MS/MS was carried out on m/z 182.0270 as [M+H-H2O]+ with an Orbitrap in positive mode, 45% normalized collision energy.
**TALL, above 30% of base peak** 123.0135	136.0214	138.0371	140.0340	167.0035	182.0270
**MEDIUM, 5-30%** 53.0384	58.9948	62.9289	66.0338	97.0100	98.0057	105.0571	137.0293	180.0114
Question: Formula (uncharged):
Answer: C8H9NO3S
Question: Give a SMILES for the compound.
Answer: O=C(O)c1cnc(C2CCCO2)s1
